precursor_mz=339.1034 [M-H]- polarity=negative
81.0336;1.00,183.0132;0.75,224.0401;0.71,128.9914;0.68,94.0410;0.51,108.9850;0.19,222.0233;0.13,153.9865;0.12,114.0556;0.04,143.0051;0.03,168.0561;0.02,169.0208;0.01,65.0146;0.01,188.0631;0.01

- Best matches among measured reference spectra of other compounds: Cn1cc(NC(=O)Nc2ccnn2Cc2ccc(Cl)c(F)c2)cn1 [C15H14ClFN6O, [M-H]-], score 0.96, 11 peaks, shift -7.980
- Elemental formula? C15H18ClFN4O2
- Determine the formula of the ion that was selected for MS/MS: C15H17ClFN4O2-
- Write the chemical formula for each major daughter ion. 224.0401 C10H8ClFN3-, 222.0233 C10H6ClFN3-, 143.0051 C7H5ClF-, 128.9914 C6H3ClF-, 114.0556 C5H8NO2-, 108.9850 C6H2Cl-, 94.0410 C4H4N3-, 81.0336 C5H5O-
- Structural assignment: c1(NC(=O)NCC(C)(C)O)ccnn1Cc1ccc(Cl)c(F)c1
- Which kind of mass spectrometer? Bruker timsTOF Pro 2
- Which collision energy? 40 eV
- CCS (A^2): 179.0
